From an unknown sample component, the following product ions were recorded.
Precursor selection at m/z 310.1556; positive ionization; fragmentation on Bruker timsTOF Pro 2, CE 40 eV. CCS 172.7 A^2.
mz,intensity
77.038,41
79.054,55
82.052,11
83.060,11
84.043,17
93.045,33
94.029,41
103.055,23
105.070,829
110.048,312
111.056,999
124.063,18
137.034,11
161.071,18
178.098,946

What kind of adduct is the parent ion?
[M+H]+
Suggest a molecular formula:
C18H19N3O2
Any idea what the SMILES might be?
Cc1ccc(CC(=O)Nc2ncccc2OCCCC#N)cc1
